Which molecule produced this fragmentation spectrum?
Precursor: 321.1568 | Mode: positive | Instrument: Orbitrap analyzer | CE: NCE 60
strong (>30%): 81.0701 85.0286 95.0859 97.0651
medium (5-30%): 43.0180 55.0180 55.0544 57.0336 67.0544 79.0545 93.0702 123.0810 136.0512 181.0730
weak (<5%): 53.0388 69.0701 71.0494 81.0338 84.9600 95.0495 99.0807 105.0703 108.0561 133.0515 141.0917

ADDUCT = [M+H]+
FORMULA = C15H20N4O4
GROUPS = ester, pyrazole, pyrimidine
SMILES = Cn1ncc2c(=O)[nH]c(COC(=O)CCC3CCCCO3)nc21
